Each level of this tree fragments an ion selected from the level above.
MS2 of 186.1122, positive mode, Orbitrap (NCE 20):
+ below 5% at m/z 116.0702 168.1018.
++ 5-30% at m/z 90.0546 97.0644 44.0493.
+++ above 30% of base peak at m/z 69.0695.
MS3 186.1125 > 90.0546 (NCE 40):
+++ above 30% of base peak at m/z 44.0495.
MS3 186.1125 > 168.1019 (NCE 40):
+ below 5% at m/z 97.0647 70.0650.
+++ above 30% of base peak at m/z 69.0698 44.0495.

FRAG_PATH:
C9H16NO3+ -(C6H8O)-> C3H8NO2+
C9H16NO3+ -(H2O)-> C9H14NO2+
{"adduct": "[M+H]+", "formula": "C9H15NO3", "smiles": "CC(NC(=O)C1CCCC1)C(=O)O"}
